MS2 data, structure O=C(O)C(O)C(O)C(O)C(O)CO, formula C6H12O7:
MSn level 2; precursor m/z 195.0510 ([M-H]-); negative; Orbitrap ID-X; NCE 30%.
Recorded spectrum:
57.034 12 C3H5O-
59.013 28 C2H3O2-
71.013 12 C3H3O2-
72.993 3 C2HO3-
75.008 100 C2H3O3-
85.029 8 C4H5O2-
87.008 17 C3H3O3-
89.024 4 C3H5O3-
99.008 24 C4H3O3-
129.019 28
195.050 16
